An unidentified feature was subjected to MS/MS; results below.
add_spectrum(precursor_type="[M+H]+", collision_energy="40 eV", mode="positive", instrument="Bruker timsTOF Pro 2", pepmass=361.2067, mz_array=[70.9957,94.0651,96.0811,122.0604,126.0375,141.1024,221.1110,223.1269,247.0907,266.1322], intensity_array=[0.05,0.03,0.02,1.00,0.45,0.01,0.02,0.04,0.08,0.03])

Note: [M+H]+ assumed; M = 361.2067 - 1.0073 = 360.1994 Da.
Considering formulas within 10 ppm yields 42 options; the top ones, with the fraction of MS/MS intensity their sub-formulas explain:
C19H28N4OS +2.9 ppm, 100%
C16H26F2N4O3 +5.9 ppm, 100%
C12H25FN10S +7.2 ppm, 100%
Explained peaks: C19H28N4OS ties C16H26F2N4O3. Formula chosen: C19H28N4OS (+2.9 ppm, RDBE 8).
MS2 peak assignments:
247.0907 C13H15N2OS+, loss of C6H14N2
223.1269 C12H19N2S+, loss of C7H10N2O
126.0375 C6H8NS+, loss of C13H21N3O
122.0604 C7H8NO+, loss of C12H21N3S
94.0651 C6H8N+, loss of C13H21N3OS
Hence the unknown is CCc1nc(CN2CCC(CNC(=O)c3c(C)ccn3C)CC2)cs1, corresponding to C19H28N4OS.
